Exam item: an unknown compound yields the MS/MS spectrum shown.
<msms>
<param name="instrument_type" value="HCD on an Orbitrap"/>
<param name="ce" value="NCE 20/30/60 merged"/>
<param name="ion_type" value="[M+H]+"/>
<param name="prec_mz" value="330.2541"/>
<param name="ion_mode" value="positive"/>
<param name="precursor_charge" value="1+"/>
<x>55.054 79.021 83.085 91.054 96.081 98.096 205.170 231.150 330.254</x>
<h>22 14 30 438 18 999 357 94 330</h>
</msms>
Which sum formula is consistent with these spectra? C20H31N3O. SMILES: N(C(=O)N(Cc1ccccc1)CC1CCNCC1)C1CCCCC1.
